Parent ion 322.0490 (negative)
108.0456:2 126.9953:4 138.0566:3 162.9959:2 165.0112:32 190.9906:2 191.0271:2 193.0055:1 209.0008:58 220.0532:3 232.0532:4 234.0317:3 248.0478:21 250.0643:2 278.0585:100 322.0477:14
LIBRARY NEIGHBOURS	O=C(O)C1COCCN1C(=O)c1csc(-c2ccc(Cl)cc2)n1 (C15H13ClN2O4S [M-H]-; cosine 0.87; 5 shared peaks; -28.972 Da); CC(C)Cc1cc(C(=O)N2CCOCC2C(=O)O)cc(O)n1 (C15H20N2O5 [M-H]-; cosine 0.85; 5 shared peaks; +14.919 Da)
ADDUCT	[M-H]-
FORMULA	C15H14ClNO5
FRAGMENTS	278.0585 C14H13ClNO3-, 248.0478 C13H11ClNO2-, 234.0317 C12H9ClNO2-, 232.0532 C13H11ClNO-, 165.0112 C9H6ClO-, 138.0566 C7H8NO2-, 126.9953 C6H4ClO-
SMILES	O=C(O)C1COCCN1C(=O)C1=Cc2cc(Cl)ccc2OC1
INSTRUMENT	Bruker timsTOF Pro 2
COLLISION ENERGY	20 eV
CCS	175.5
